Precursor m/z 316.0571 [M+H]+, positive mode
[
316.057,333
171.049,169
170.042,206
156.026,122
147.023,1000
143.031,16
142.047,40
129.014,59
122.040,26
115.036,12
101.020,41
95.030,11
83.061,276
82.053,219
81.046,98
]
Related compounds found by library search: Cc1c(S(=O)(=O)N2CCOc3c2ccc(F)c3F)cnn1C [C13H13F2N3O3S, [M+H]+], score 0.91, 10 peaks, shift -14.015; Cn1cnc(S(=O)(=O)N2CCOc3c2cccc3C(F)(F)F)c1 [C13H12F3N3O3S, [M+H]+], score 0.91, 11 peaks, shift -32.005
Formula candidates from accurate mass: C12H11F2N3O3S (+2.9 ppm), C13H4F3N7 (+5.7 ppm), C20H10FNS (-6.3 ppm), C9H15F2N3O3S2 (-7.8 ppm), C12H14ClF4NS (+8.5 ppm); 71 CHNOPSFCl formulas within 10 ppm
Assigned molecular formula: C12H11F2N3O3S
What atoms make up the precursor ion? C12H12F2N3O3S+
Main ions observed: 170.042 C8H6F2NO+, 156.026 C7H4F2NO+, 142.047 C7H6F2N+, 129.014 C6H3F2O+, 101.020 C5H3F2+, 83.061 C4H7N2+, 82.053 C4H6N2+
Unsaturation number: 8
Top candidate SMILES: Cc1[nH]ncc1S(=O)(=O)N1CCOc2cc(F)c(F)cc21
Which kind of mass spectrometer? Bruker timsTOF Pro 2
CE: stepped 20/40/60 eV
Collision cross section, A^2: 168.2
